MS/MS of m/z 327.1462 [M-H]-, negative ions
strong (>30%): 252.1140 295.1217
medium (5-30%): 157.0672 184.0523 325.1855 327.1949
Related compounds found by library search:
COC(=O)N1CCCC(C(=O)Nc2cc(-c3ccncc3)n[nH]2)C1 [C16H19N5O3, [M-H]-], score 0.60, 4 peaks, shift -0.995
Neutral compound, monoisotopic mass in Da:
328.1535
Identify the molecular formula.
C17H20N4O3
Report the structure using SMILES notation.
c1cc(-c2ncc[nH]2)ccc1NC(=O)C1(NC(=O)OC)CCCC1
Instrument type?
Bruker timsTOF Pro 2
Which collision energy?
20/40/60 eV combined
Collision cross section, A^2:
194.7
